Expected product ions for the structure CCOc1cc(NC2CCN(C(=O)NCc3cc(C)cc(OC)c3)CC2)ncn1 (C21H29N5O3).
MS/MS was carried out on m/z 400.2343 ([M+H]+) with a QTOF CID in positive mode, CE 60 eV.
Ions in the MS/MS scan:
67.0554/5;77.0395/8;79.0552/12;84.0820/32;91.0549/15;103.0551/9;105.0707/22;112.0513/78;120.0580/4;135.0813/100;138.0308/22;140.0831/11;150.0671/19;193.0728/7;194.0934/5;221.1043/11
